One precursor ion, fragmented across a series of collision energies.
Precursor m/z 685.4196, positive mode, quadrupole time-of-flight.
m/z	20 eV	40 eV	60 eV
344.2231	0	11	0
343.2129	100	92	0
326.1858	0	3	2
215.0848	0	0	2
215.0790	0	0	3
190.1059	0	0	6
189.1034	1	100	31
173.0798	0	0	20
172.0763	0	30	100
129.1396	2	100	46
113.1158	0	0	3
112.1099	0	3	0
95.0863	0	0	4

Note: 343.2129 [C19H27N4O2+] is the top peak at low CE, replaced by 172.0763 [C11H10NO+] once the energy is high.
adduct: [2M+H]+
fragments: 343.2129 C19H27N4O2+; 189.1034 C11H13N2O+; 172.0763 C11H10NO+; 129.1396 C7H17N2+
formula: C19H26N4O2
smiles: Cn1c(=O)c(CNC(=O)NC(CN)C2CCCC2)cc2ccccc21
